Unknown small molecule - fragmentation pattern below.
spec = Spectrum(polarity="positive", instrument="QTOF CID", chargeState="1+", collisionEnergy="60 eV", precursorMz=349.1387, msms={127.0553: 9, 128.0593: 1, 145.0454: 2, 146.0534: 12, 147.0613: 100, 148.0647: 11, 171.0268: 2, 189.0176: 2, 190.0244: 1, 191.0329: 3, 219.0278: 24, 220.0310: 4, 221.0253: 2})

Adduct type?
[M+H]+
Which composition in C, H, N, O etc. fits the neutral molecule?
C18H21FN2O2S
Propose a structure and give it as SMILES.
Cc1cc(C(=O)N2CCN(CCO)CC2)sc1-c1ccc(F)cc1
